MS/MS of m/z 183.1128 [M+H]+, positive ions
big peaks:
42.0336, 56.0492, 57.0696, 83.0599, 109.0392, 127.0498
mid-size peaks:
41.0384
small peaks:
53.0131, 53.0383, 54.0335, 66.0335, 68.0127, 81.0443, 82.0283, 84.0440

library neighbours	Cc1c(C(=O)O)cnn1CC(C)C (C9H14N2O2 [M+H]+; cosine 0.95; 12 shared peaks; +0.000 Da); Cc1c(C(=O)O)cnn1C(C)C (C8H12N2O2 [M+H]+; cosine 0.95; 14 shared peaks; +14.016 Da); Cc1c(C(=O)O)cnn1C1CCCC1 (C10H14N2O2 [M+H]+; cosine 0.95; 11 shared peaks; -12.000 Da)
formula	C9H14N2O2
diagnostic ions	57.0696 = butyl cation
rdbe	4
smiles	Cc1c(C(=O)O)cnn1C(C)(C)C
instrument	Orbitrap ID-X
collision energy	60% (normalized)
